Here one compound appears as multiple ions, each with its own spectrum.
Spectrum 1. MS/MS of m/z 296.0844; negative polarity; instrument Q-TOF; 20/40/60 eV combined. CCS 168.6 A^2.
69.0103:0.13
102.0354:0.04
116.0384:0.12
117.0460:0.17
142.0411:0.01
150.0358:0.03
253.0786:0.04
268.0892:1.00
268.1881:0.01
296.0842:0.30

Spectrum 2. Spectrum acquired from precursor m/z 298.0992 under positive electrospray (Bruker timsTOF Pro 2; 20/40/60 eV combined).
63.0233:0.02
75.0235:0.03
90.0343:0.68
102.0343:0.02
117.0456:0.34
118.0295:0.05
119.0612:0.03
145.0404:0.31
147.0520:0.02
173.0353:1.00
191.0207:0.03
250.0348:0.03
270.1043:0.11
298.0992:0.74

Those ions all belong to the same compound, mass 297.0917 from 296.0844 as [M-H]-, 297.0919 from 298.0992 as [M+H]+.
formula	C16H12FN3O2
fragments	from the [M-H]- precursor, 268.0892 C15H11FN3O-, 117.0460 C7H5N2-, 116.0384 C7H4N2-, 102.0354 C7H4N-, 69.0103 C2HN2O-
smiles	Cc1ccc(F)cc1NC(=O)c1cccc(-c2ncon2)c1
name	N-(5-fluoro-2-methylphenyl)-3-(1,2,4-oxadiazol-3-yl)benzamide
